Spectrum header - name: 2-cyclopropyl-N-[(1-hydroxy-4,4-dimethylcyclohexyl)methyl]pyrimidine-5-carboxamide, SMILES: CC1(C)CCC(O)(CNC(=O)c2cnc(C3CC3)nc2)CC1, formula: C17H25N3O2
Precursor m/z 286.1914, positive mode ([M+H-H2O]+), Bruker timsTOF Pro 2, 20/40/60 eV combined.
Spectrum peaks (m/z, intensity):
79.0551:10
81.0708:33
92.0500:13
93.0452:4
95.0857:7
118.0528:8
119.0609:46
123.1171:37
147.0557:89
164.0830:33
176.0827:5
286.1919:100
